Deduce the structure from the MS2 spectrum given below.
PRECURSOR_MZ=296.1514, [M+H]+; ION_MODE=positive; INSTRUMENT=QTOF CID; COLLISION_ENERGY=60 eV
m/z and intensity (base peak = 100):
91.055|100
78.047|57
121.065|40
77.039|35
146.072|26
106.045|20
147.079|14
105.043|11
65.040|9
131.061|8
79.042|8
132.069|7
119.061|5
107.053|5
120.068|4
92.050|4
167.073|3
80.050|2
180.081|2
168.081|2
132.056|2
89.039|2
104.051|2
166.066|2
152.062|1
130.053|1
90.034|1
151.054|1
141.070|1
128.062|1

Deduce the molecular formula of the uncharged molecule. C16H17N5O. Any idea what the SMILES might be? COc1cccc(CNc2cccc(-n3nnnc3C)c2)c1.
